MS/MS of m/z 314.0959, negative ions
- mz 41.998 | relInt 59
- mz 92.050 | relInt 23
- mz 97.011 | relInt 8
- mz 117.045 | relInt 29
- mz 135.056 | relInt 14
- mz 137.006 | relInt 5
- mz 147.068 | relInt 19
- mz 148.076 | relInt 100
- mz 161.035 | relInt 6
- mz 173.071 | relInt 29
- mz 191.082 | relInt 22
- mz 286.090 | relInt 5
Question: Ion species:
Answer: [M-H]-
Question: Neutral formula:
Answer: C16H17N3O2S
Question: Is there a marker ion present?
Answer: 41.998 = cyanate
Question: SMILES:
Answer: CCC(=O)Nc1ccc(C(=O)NN=Cc2sccc2C)cc1
Question: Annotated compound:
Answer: N-[4-({2-[(3-methyl-2-thienyl)methylene]hydrazino}carbonyl)phenyl]propanamide
Question: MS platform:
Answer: Orbitrap ID-X
Question: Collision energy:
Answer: NCE 45
